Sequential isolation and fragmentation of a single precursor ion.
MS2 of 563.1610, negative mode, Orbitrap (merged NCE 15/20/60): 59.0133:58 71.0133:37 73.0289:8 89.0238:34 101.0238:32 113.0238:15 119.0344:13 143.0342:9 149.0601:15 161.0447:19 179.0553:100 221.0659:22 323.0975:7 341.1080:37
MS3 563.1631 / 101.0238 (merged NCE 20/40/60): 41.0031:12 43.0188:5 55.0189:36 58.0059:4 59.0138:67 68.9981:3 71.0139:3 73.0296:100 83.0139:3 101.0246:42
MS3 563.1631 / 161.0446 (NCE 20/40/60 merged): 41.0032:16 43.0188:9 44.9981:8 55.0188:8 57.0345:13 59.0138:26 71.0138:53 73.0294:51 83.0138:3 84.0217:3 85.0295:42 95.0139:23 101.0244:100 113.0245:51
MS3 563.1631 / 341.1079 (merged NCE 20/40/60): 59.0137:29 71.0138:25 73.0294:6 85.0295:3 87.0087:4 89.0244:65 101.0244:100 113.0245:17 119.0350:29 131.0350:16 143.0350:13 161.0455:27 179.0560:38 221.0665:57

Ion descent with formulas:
C23H31O16-, minus C19H26O13 gives C4H5O3-
C23H31O16-, minus C17H22O11 gives C6H9O5-
C23H31O16-, minus C11H10O5 gives C12H21O11-
{"adduct": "[M+HCOO]-", "formula": "C22H30O14", "smiles": "C=CC1C2=CCOC(=O)C2=COC1OC1OC(COC2OC(CO)C(O)C(O)C2O)C(O)C(O)C1O", "name": "6'-O-beta-D-Glucosylgentiopicroside", "main_family": "Gentianaceae"}
